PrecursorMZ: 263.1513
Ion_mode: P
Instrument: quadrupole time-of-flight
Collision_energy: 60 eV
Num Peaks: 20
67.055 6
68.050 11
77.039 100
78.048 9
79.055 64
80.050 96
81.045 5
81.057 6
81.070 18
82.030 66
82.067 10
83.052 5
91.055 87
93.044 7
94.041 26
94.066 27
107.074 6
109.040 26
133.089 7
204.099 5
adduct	[M+H]+
neutral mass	262.1430
precursor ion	C13H19N4O2+
formula	C13H18N4O2
groups	amide; methoxy; primary amine; pyrrolidine; pyrimidine
name	6-(6-methoxypyrimidine-4-carbonyl)-6-azaspiro[3.4]octan-8-amine
smiles	COc1cc(C(=O)N2CC(N)C3(CCC3)C2)ncn1
